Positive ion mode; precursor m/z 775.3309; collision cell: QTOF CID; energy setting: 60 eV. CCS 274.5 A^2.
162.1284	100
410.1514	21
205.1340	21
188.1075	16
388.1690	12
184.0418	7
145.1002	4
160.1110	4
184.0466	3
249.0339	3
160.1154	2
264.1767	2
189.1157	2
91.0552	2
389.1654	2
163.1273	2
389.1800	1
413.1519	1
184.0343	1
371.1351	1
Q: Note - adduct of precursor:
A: [2M+H]+
Q: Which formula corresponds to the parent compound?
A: C20H25N3O3S
Q: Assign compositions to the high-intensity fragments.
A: 388.1690 C20H26N3O3S+, 205.1340 C12H17N2O+, 188.1075 C12H14NO+, 184.0418 C8H10NO2S+, 162.1284 C11H16N+, 160.1110 C11H14N+, 145.1002 C11H13+
Q: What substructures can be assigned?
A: sulfonamide, urea, benzene ring, piperidine
Q: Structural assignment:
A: c1cccc(C2CCN(C(=O)NC(C)c3cccc(S(N)(=O)=O)c3)CC2)c1
